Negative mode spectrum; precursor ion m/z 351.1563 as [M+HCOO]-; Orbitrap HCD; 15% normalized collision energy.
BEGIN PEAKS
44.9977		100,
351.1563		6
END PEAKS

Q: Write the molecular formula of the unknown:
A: C16H22N2O4
Q: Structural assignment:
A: O=C(NCC1COc2ccccc2O1)NC1CCC(O)CC1
